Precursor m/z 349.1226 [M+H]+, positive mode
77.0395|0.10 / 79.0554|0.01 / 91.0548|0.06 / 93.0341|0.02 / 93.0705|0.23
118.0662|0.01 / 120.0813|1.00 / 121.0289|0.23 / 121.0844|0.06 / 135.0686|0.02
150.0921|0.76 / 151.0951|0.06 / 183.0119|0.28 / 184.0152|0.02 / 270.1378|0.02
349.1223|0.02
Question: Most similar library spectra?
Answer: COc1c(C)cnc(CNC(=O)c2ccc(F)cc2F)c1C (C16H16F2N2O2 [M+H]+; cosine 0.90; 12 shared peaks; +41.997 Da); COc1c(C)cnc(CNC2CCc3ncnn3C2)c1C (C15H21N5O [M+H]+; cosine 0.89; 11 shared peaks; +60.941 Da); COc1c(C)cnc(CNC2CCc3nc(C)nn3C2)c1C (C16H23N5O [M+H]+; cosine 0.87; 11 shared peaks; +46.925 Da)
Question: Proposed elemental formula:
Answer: C17H20N2O4S
Question: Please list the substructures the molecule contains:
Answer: amide, sulfone, methoxy, benzene ring, pyridine
Question: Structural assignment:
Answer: COc1c(C)cnc(CNC(=O)c2ccc(S(C)(=O)=O)cc2)c1C
Question: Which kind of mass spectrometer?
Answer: Bruker timsTOF Pro 2
Question: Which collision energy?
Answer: 40 eV
Question: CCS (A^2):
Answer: 190.6
